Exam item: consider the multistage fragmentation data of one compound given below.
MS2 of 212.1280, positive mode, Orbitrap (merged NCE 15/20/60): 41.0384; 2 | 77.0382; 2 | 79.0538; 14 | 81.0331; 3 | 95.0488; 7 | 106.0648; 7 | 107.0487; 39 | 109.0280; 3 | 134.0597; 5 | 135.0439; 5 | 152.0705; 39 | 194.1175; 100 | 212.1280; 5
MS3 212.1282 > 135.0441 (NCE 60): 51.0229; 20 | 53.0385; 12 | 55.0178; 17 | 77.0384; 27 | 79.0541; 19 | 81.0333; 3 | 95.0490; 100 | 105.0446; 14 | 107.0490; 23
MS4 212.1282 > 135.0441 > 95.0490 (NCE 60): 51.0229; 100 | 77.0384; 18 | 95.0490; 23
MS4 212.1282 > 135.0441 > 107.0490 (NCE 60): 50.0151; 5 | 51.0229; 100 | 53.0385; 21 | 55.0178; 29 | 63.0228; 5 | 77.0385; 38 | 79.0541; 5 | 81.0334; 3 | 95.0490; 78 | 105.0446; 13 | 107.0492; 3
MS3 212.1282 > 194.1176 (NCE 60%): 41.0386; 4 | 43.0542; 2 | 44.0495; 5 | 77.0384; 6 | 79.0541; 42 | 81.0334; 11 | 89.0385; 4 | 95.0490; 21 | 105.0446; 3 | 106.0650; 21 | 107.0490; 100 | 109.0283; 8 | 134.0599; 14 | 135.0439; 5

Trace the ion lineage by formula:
C11H18NO3+ -(C3H11NO)-> C8H7O2+ -(C2O)-> C6H7O+
C11H18NO3+ -(C3H11NO)-> C8H7O2+ -(CO)-> C7H7O+
C11H18NO3+ -(H2O)-> C11H16NO2+
{"adduct": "[M+H]+", "formula": "C11H17NO3", "class": "Phenols / Benzenediols", "smiles": "c1cc(O)c(O)cc1C(O)CNC(C)C", "name": "Isoproterenol"}
